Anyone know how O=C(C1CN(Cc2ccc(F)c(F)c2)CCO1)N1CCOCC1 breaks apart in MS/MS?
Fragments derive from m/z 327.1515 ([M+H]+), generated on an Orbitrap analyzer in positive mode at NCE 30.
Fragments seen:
large (over 30%): m/z 163.066 165.091 179.107 193.110 327.150 [C16H21F2N2O3+]
medium (5 to 30%): m/z 134.040 [C8H5FN+] 164.083 212.085
